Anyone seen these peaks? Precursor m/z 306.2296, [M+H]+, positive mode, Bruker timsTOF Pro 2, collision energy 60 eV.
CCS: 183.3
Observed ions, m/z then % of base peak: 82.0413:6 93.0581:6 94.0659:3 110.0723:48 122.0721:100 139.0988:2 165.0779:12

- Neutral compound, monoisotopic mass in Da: 305.2216
- What's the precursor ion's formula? C16H28N5O+
- Which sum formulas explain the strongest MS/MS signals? 165.0779 C7H9N4O+, 122.0721 C6H8N3+, 110.0723 C5H8N3+, 93.0581 C6H7N+, 82.0413 C3H4N3+
- What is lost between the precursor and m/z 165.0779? C9H19N
- Which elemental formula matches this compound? C16H27N5O
- 2D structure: CC(C)CC1(CNC(=O)NCc2nnc3n2CCC3)CCC1
